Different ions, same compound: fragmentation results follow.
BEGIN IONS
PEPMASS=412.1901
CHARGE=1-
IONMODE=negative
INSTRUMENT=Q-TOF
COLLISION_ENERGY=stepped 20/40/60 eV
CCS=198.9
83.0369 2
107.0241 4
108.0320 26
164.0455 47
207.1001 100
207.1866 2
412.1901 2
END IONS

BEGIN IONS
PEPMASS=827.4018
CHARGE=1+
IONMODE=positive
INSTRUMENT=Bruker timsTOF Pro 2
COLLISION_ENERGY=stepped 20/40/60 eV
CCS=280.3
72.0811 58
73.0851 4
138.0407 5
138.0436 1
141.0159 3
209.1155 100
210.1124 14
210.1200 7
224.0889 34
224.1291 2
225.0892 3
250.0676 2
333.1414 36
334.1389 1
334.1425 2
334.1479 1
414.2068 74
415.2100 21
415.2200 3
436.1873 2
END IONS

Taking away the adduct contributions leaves 413.1974 from 412.1901 as [M-H]-, 413.1973 from 827.4018 as [2M+H]+.
Formula: C20H24FN7O2. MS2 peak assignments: from the [M-H]- precursor, 207.1001 C8H11N6O-; 164.0455 C7H6N3O2-; 108.0320 C3H2N5-. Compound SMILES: CC(C)C(NC(=O)NC1CCC(c2ccc(F)cc2)C1)c1nc(-c2nnc[nH]2)no1.
